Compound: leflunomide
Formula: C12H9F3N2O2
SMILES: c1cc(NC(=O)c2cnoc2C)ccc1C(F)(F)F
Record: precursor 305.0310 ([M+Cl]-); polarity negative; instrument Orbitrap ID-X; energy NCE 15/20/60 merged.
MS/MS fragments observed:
Peak m/z & rel_int & assignment \\
40.019 & 26 & C2H2N- \\
65.998 & 47 & C3NO- \\
82.029 & 594 & C4H4NO- \\
160.037 & 103 & C7H5F3N- \\
269.053 & 999 & C12H8F3N2O2- \\
